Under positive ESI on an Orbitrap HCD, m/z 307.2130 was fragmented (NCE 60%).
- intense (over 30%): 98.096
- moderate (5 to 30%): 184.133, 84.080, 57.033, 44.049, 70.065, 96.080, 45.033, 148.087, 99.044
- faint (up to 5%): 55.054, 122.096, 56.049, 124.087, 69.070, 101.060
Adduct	[M+H]+
Formula	C16H26N4O2
Smiles	Cc1cnc(N(C)C2CCCN(CC3COCCO3)C2)nc1
